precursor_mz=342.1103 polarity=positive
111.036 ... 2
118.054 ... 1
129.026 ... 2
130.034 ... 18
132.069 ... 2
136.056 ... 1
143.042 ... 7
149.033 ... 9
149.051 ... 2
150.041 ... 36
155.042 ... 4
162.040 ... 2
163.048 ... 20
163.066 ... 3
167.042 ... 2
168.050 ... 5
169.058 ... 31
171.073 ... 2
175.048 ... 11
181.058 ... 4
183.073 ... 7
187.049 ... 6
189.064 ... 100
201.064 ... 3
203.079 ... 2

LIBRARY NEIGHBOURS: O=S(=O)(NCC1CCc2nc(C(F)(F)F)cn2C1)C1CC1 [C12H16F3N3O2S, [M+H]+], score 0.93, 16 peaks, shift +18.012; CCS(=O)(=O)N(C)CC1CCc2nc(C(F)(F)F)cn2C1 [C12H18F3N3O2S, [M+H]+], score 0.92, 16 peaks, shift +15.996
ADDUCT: [M+H]+
CANDIDATE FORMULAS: C12H18F3N3O3S (+2.7 ppm), C8H17F2N9S2 (+4.1 ppm), C12H13F2N7O3 (-5.2 ppm), C10H17F6N3OS (+9.9 ppm); 80 CHNOPSFCl formulas within 10 ppm
FORMULA: C12H18F3N3O3S
FRAGMENTS: 189.064 C8H8F3N2+; 175.048 C7H6F3N2+; 163.048 C6H6F3N2+
SMILES: COCCS(=O)(=O)NCC1CCc2nc(C(F)(F)F)cn2C1
NAME: 2-methoxy-N-{[2-(trifluoromethyl)-5H,6H,7H,8H-imidazo[1,2-a]pyridin-6-yl]methyl}ethane-1-sulfonamide
INSTRUMENT: Bruker timsTOF Pro 2
COLLISION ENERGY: 60 eV
CCS: 165.5
